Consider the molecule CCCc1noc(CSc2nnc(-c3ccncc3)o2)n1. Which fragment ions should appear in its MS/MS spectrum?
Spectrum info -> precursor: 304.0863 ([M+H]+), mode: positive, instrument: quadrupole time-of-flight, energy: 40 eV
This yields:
faint, ≤ 5 %	69.0091; 84.9861; 112.0220; 114.9967; 119.0243; 151.0328; 164.0288
moderate, 5–30 %	78.0346; 87.0017; 91.0422; 93.0453; 105.0454; 107.0370; 120.0565; 129.0485; 148.0507; 179.0166
intense, > 30 %	79.0422; 121.0400; 123.0142
